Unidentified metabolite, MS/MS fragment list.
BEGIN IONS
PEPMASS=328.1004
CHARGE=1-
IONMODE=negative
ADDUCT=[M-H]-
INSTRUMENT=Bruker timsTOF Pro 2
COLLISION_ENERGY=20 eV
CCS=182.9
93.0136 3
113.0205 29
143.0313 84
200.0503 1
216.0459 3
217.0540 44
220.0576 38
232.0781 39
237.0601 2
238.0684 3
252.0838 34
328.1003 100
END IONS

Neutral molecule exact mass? 329.1075. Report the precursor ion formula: C15H16F2NO5-. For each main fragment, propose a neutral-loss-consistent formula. 232.0781 C13H11FNO2-, 220.0576 C12H8F2NO-, 143.0313 C7H5F2O-. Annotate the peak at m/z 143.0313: C7H5F2O-. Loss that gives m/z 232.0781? C2H5FO3. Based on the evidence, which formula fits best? C15H17F2NO5. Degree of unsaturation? 7. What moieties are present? carboxylic acid; amide; methoxy; benzene ring; pyrrolidine; aryl fluoride. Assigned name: 1-(3,6-difluoro-2-methoxybenzoyl)-3-(methoxymethyl)pyrrolidine-3-carboxylic acid. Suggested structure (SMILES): COCC1(C(=O)O)CCN(C(=O)c2c(F)ccc(F)c2OC)C1.
